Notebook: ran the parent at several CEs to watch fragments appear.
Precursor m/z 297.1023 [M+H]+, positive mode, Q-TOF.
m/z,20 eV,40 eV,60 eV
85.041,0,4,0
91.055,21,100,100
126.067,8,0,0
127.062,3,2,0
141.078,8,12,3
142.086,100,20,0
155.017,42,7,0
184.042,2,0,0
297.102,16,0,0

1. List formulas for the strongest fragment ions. 155.017 C7H7O2S+, 141.078 C5H9N4O+, 91.055 C7H7+
2. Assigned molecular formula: C12H16N4O3S
3. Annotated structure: Cc1ccc(S(=O)(=O)NCc2nc(N(C)C)no2)cc1
